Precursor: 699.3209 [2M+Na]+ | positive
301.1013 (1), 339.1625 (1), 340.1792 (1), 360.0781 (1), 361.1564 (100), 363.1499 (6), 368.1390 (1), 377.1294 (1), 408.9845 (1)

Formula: C17H26N2O3S
Rdbe: 6
Instrument: Bruker timsTOF Pro 2
Collision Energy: 40 eV
Ccs: 253.6
